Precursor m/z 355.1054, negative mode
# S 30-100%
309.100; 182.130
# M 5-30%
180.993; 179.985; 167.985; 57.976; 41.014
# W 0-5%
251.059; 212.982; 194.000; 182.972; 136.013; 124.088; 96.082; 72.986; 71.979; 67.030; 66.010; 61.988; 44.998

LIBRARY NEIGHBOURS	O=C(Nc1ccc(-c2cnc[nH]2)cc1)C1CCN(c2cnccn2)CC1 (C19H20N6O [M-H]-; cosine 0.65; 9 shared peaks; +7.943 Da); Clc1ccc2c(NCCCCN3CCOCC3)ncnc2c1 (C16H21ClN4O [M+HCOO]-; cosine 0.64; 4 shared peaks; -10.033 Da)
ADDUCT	[M+HCOO]-
NEUTRAL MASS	310.1075
FORMULA	C11H17F3N4OS
FRAGMENTS	309.100 C11H16F3N4OS-; 179.985 C4HF3N3S-; 167.985 C3HF3N3S-
NEUTRAL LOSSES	CH2O2 (formic acid from the adduct) to 309.100
GROUPS	tertiary amine; morpholine; trifluoromethyl
SMILES	CC1(C)CN(CCNc2nc(C(F)(F)F)ns2)CCO1
INSTRUMENT	Orbitrap ID-X, MSn scans merged into one pseudo-MS2
COLLISION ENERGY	NCE 15/20/40/60 merged
